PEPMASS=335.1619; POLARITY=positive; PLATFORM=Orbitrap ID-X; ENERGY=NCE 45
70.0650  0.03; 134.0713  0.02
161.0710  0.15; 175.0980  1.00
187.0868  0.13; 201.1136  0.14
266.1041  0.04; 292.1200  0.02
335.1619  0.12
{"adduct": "[M+H]+", "neutral_mass": "334.1542", "precursor_ion": "C18H19N6O+", "formula": "C18H18N6O", "name": "2-(4-{3-methyl-3H-imidazo[4,5-b]pyridin-2-yl}piperazin-1-yl)-1,3-benzoxazole", "smiles": "n1c(N2CCN(c3nc4cccnc4n3C)CC2)oc2ccccc12"}
